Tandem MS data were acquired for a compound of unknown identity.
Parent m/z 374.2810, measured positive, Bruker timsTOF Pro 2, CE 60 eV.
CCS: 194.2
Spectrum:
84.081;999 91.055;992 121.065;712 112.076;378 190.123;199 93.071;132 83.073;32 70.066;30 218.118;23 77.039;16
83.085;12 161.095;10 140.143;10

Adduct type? [M+H]+. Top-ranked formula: C22H35N3O2. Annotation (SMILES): CC1(C)CC(NCc2ccccc2OCC(=O)N2CCCC2)CC(C)(C)N1.
